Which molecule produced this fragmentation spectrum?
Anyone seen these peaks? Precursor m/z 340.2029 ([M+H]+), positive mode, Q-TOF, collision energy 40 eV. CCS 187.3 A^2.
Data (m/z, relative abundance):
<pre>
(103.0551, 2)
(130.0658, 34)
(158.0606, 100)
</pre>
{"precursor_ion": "C20H26N3O2+", "formula": "C20H25N3O2", "rdbe": "10", "groups": "amide; benzene ring; indole; piperazine", "smiles": "Cn1ccc2c(C(=O)N3CCN(C(=O)C4CCCC4)CC3)cccc21"}
